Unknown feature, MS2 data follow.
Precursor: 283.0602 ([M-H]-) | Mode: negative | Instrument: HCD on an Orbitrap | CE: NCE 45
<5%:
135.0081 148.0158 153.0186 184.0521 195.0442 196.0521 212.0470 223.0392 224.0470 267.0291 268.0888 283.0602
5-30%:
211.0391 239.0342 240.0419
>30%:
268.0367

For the [M-H]- case the neutral comes to 283.0602 + 1.0073 = 284.0675 Da.
5 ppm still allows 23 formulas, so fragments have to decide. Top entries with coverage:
C14H14F2O2S -2.7 ppm, 98%
C16H12O5 -3.5 ppm, 99%
C7H14FN4O5P -3.9 ppm, 98%
Parsimony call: C16H12O5 (-3.5 ppm, RDBE 11) beats C14H14F2O2S, which covers the fragments equally but needs more heteroatom kinds.
Assigned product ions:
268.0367 C15H8O5-, loss of a methyl radical (CH3)
267.0291 C15H7O5-, loss of CH4
240.0419 C14H8O4-, loss of C2H3O
239.0342 C14H7O4-, loss of C2H4O
224.0470 C14H8O3-, loss of C2H3O2
Assign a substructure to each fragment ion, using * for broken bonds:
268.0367 *Oc1cc(-c2coc3cc(O)ccc3c2=O)ccc1O
267.0291 *Oc1cc(-c2coc3cc(O)ccc3c2=O)ccc1O
Classify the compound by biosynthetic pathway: Shikimates and Phenylpropanoids / Isoflavonoids
Which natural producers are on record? Dalbergia odorifera, Tephrosia purpurea, Tephrosia pumila, Tephrosia cinerea and 3 more
Output: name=3'-Methoxydaidzein; formula=C16H12O5; smiles=COc1cc(-c2coc3cc(O)ccc3c2=O)ccc1O
